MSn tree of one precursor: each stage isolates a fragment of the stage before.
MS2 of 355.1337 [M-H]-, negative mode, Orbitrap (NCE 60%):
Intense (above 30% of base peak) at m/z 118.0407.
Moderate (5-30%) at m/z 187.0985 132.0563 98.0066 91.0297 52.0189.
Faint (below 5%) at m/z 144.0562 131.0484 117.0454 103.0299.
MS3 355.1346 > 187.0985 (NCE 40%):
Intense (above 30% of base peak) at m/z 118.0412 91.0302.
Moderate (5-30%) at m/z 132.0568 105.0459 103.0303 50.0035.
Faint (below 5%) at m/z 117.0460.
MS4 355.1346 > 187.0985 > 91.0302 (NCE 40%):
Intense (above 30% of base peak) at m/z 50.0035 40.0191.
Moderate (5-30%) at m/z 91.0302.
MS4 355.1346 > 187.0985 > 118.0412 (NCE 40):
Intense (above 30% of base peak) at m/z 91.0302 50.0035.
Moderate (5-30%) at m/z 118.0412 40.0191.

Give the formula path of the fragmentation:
C17H19N6OS- -(C7H8N2OS)-> C10H11N4- -(C5H8N2)-> C5H3N2-
C17H19N6OS- -(C7H8N2OS)-> C10H11N4- -(C4H7N)-> C6H4N3-
So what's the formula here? C17H20N6OS
Annotated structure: Cc1csc(C(C)NC(=O)N2CCN(c3ccc(C#N)cn3)CC2)n1
